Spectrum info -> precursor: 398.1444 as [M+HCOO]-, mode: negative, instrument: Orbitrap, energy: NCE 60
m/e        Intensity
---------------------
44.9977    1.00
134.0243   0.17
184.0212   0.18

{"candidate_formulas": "C16H18F3N5O (-0.4 ppm), C12H24ClN5O5 (-1.1 ppm), C18H22ClF2N3 (-2.4 ppm), C12H20N9O2P (-4.4 ppm); 27 CHNOPSFCl formulas within 5 ppm", "formula": "C16H18F3N5O", "groups": "tertiary amine; benzene ring; morpholine; trifluoromethyl", "smiles": "FC(F)(F)c1ccc(-n2nnnc2CN2CCOC3(CCC3)C2)cc1"}
